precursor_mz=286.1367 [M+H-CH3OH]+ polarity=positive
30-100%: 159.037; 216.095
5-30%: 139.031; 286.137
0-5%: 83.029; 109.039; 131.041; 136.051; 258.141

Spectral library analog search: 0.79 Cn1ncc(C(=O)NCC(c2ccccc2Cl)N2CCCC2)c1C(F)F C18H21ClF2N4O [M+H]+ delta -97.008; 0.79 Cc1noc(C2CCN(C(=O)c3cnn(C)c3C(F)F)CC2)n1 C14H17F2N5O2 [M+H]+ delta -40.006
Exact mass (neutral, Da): 317.1551
Anyone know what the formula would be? C14H21F2N3O3
Main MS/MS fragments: 216.095 C9H12F2N3O+, 159.037 C6H5F2N2O+, 139.031 C6H4FN2O+
Structural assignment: COC(=O)C(C)(C)C(C)(C)NC(=O)c1cnn(C)c1C(F)F
Instrument: Bruker timsTOF Pro 2
Which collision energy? stepped 20/40/60 eV
Collision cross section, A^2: 157.1
